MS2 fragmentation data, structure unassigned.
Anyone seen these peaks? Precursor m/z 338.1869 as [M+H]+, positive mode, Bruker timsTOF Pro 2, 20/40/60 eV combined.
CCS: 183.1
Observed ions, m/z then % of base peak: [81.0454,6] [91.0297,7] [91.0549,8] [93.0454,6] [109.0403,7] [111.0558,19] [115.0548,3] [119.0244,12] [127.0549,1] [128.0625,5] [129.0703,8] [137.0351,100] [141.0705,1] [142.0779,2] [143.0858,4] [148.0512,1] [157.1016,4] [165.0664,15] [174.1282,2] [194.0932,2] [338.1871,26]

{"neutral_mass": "337.1790", "precursor_ion": "C20H24N3O2+", "fragments": "165.0664 C8H9N2O2+, 137.0351 C6H5N2O2+, 129.0703 C10H9+, 119.0244 C6H3N2O+, 111.0558 C5H7N2O+, 109.0403 C5H5N2O+, 91.0549 C7H7+, 91.0297 C5H3N2+", "diagnostic_ions": "91.0549 = benzyl/tropylium", "formula": "C20H23N3O2", "rdbe": "11", "groups": "urea, benzene ring, pyridine", "smiles": "CCOc1ncccc1NC(=O)N1CC2(CCC2)C1c1ccccc1"}
